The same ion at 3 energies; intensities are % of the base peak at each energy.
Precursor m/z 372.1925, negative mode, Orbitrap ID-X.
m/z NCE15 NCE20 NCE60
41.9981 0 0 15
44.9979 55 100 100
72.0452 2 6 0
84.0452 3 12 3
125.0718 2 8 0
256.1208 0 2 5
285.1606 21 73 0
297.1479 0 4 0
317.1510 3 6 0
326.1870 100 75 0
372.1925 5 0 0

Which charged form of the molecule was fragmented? [M+HCOO]-. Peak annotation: 326.1870 C19H24N3O2-; 285.1606 C17H21N2O2-; 84.0452 C4H6NO-; 41.9981 CNO-. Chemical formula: C19H25N3O2. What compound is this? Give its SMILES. CCc1onc(C)c1NC(=O)NCC1CCc2ccccc2CC1.
